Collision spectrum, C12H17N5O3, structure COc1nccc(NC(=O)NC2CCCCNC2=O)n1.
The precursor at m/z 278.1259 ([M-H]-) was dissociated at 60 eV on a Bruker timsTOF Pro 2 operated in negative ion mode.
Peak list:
[65.016, 17 <C3HN2->; 92.026, 15 <C4H2N3->; 92.032, 6; 98.062, 4 <C5H8NO->; 109.028, 92 <C6H5O2->; 110.038, 20 <C4H4N3O->; 124.052, 100 <C5H6N3O->]
